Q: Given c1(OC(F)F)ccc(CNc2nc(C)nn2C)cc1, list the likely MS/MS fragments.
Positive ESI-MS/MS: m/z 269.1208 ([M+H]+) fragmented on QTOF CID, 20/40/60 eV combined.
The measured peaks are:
107.050 100
157.046 48
269.121 41
77.039 12
201.114 6
79.054 3
CCS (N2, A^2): 156.5
